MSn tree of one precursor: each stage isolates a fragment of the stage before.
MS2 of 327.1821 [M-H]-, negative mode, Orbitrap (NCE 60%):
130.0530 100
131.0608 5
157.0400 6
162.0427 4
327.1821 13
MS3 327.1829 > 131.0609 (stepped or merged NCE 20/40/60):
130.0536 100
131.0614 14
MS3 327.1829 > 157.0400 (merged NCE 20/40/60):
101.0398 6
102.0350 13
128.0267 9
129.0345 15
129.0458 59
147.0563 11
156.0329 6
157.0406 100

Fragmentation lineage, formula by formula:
C18H23N4O2- -(C10H16N2O2)-> C8H7N2-
C18H23N4O2- -(C9H18N2O)-> C9H5N2O-
Question: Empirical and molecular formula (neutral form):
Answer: C18H24N4O2
Question: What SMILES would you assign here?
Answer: CCN1CCC2OCCN(C(=O)Cc3ccc4cn[nH]c4c3)C2C1
